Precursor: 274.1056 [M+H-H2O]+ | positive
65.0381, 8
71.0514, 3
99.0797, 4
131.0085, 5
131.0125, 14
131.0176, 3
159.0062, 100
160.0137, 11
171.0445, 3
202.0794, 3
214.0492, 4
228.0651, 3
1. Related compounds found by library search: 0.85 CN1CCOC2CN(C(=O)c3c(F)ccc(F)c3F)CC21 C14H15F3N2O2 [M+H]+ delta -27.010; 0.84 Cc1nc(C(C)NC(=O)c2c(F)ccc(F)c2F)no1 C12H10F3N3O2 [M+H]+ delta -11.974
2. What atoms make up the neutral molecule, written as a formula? C13H16F3NO3
3. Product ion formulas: 160.0137 C7H3F3O+; 159.0062 C7H2F3O+; 65.0381 C5H5+
4. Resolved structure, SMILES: COCC(C)(CCO)NC(=O)c1cc(F)c(F)cc1F
5. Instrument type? Bruker timsTOF Pro 2
6. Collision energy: 40 eV
7. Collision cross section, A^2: 153.1
